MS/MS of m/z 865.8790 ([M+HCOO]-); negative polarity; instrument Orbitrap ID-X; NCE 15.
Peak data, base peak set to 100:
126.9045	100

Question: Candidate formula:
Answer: C19H26I3N3O9
Question: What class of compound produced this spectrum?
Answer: Benzene and substituted derivatives / Anilides
Question: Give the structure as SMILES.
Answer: CC(=O)N(CC(O)CO)c1c(I)c(C(=O)NCC(O)CO)c(I)c(C(=O)NCC(O)CO)c1I
Question: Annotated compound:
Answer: iohexol
